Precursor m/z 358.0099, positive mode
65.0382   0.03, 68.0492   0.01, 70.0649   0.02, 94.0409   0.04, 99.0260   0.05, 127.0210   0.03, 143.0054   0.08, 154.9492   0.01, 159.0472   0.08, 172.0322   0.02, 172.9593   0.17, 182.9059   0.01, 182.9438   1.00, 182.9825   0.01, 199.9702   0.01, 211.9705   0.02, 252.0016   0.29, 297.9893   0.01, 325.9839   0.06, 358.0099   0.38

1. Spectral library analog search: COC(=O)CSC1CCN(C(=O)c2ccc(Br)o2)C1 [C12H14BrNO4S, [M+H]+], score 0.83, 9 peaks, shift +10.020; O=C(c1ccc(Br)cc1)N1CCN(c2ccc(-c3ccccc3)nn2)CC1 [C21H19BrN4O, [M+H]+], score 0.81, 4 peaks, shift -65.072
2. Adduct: [M+H]+
3. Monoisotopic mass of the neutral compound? 357.0034
4. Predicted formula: C14H16BrNO3S
5. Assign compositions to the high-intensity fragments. 252.0016 C11H11BrNO+; 182.9438 C7H4BrO+; 159.0472 C7H11O2S+
6. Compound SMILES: C(=O)(CSC1CCN(C(=O)c2cccc(Br)c2)C1)OC
7. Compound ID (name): methyl 2-((1-(3-bromobenzoyl)pyrrolidin-3-yl)thio)acetate
8. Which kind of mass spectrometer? Orbitrap ID-X
9. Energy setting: NCE 20/30/60 merged
